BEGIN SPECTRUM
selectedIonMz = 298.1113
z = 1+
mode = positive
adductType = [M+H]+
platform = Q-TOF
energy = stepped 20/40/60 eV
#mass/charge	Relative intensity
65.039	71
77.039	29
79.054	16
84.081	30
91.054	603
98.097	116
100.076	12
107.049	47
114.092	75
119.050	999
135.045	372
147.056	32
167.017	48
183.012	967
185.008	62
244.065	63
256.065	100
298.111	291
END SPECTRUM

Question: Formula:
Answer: C14H19NO4S
Question: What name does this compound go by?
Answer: 4-(2,3-dihydro-1-benzofuran-5-sulfonyl)-2-ethylmorpholine
Question: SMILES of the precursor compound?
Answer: CCC1CN(S(=O)(=O)c2ccc3c(c2)CCO3)CCO1
